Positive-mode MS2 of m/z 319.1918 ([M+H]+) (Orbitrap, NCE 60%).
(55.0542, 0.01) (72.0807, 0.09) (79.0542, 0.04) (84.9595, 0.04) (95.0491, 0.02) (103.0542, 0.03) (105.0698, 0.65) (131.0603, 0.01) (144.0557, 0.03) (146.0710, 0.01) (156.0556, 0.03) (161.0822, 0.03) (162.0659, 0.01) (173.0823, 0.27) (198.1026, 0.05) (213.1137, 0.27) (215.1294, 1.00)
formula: C20H22N4
fragments: 215.1294 C12H15N4+; 213.1137 C12H13N4+; 173.0823 C9H9N4+; 105.0698 C8H9+; 72.0807 C4H10N+
class: Benzodiazines
smiles: c1ccc(C(C)Nc2nc(N3CCCC3)nc3ccccc23)cc1
name: importazole
